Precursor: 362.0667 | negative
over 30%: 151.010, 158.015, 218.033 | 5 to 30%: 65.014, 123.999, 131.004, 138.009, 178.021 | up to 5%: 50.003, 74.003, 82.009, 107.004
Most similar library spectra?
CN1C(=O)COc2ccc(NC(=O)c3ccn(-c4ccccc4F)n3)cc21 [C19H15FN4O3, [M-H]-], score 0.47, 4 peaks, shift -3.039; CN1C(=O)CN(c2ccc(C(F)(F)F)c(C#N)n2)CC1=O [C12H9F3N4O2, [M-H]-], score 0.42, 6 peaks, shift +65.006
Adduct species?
[M-H]-
Which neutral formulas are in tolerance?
C16H9F4N5O (-1.0 ppm), C11H12F3N7O2S (+4.0 ppm), C17H14FNO7 (-4.0 ppm), C12H11FN9O2P (-4.8 ppm); 57 CHNOPSFCl formulas within 5 ppm
Molecular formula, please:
C16H9F4N5O
Please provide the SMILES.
n12nc(C(=O)Nc3ccc(C#N)cc3)cc1nc(C(F)F)cc2C(F)F
Instrument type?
Orbitrap ID-X
Energy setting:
NCE 60%
